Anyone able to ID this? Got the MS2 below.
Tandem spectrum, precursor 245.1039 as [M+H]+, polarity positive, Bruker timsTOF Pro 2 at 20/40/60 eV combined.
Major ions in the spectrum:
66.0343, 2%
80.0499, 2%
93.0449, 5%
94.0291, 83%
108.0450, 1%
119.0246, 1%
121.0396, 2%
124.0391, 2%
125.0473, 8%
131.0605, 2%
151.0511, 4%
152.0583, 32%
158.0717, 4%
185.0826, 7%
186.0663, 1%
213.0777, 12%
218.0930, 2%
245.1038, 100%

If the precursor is [M+H]+, then M = 245.1039 - 1.0073 = 244.0966 Da.
Within 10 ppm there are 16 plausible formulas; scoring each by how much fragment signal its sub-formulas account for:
C9H13FN4O3 -2.2 ppm, 83%
C12H12N4O2 +2.4 ppm, 100%
C10H17N2O3P -4.3 ppm, 83%
Fragment-based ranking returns C12H12N4O2; error = +2.4 ppm, RDBE = 9.
Product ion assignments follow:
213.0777 C11H9N4O+, loss of methanol (CH4O)
185.0826 C10H9N4+, loss of C2H4O2
152.0583 C7H8N2O2+, loss of C5H5N2
151.0511 C7H7N2O2+, loss of C5H6N2
94.0291 C5H4NO+, loss of C7H9N3O
93.0449 C5H5N2+, loss of C7H8N2O2
With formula C12H12N4O2, the structure that explains the spectrum is COC(=O)c1cncc(NCc2cncnc2)c1.
